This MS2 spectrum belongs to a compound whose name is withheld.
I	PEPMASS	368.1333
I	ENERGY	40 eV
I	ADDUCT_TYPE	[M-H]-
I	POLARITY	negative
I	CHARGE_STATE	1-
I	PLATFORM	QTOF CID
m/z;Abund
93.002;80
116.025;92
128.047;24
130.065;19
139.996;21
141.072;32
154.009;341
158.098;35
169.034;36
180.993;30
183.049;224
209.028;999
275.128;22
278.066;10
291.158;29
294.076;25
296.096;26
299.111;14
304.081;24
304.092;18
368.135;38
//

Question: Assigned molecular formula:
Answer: C21H23NO3S
Question: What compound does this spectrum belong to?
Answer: 1-{2',3'-dihydro-1'H-spiro[cyclopropane-1,4'-isoquinolin]-2'-yl}-2-[3-(ethanesulfonyl)phenyl]ethan-1-one
Question: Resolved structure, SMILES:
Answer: CCS(=O)(=O)c1cccc(CC(=O)N2Cc3ccccc3C3(CC3)C2)c1
